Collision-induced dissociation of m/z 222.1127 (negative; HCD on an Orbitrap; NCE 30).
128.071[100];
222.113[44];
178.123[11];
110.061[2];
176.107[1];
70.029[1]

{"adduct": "[M-H]-", "neutral_mass": "223.1208", "candidate_formulas": "C7H18ClN5O (-0.1 ppm), C6H18N5O2P (+0.7 ppm), C12H17NO3 (-3.9 ppm); 4 CHNOPSFCl formulas within 5 ppm", "formula": "C12H17NO3", "neutral_losses": "CO2 (carbon dioxide) to 178.123", "groups": "carboxylic acid; amide", "smiles": "C1C=CCC1C(=O)NC1(C(=O)O)CCCC1"}
